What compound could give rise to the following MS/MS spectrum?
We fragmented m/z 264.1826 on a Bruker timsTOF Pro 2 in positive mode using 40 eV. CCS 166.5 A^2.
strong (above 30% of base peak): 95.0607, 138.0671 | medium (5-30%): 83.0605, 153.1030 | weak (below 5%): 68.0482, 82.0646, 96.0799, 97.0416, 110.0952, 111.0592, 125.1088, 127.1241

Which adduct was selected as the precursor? [M+H]+
Which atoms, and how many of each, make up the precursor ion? C13H22N5O+
Neutral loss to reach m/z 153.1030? C5H9N3
Anyone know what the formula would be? C13H21N5O
Substructure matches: tertiary amine; urea; pyrrolidine; imidazole
Enter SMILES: CN1CC2CCN(C(=O)NCc3cncn3C)C2C1
